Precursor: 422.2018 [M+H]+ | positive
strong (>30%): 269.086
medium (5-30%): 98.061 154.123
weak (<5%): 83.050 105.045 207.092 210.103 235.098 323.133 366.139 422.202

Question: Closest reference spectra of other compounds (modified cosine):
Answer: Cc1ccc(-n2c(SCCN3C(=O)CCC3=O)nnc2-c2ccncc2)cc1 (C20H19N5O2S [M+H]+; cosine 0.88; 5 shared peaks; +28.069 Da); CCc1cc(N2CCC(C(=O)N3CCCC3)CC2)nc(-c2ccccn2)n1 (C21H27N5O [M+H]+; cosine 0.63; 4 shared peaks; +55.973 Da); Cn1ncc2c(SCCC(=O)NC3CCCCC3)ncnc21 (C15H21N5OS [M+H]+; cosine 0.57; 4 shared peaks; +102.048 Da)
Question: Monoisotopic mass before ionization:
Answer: 421.1936
Question: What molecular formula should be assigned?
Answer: C23H27N5OS
Question: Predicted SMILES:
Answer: C1CCN(C(=O)C(Sc2nnc(-c3ccncc3)n2-c2ccccc2C)C(C)C)C1
Question: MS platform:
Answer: Bruker timsTOF Pro 2
Question: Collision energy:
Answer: 40 eV
Question: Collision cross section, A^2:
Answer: 208.5
